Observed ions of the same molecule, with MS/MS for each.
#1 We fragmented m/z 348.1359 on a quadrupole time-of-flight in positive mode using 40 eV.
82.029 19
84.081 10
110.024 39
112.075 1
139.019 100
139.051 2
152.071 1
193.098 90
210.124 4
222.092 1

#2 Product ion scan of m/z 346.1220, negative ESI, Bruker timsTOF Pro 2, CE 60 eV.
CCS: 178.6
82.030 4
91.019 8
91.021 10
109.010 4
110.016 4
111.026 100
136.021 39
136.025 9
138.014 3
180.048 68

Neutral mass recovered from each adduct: 347.1286 from 348.1359 as [M+H]+, 347.1293 from 346.1220 as [M-H]-.
1. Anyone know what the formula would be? C17H18FN3O4
2. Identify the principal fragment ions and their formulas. from the [M+H]+ precursor, 193.098 C10H13N2O2+, 139.019 C7H4FO2+, 110.024 C5H4NO2+, 84.081 C5H10N+, 82.029 C4H4NO+
3. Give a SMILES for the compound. Cc1cc(C(=O)N2CCCC(NC(=O)c3cccc(F)c3O)C2)on1
